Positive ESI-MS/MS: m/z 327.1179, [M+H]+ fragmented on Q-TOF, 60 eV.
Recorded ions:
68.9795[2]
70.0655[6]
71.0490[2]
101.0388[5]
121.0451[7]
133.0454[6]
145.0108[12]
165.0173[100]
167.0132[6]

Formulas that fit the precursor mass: C15H19FN2O3S (+1.8 ppm), C14H21ClF2O4 (+3.0 ppm), C18H18N2O2S (+5.3 ppm); 63 CHNOPSFCl formulas within 10 ppm. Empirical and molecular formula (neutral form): C15H19FN2O3S. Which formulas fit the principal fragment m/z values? 165.0173 C9H6FS+; 145.0108 C9H5S+; 70.0655 C4H8N+. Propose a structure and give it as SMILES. COCCC(CO)NC(=O)NCc1cc2cc(F)ccc2s1.
